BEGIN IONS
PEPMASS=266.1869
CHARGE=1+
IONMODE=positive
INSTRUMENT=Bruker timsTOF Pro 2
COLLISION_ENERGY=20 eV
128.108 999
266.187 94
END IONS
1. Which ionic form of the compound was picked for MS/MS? [M+H]+
2. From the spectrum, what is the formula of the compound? C14H23N3O2
3. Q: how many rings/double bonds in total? 5
4. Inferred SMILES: OCC1CCCN(Cc2nc(C3CCCC3)no2)C1
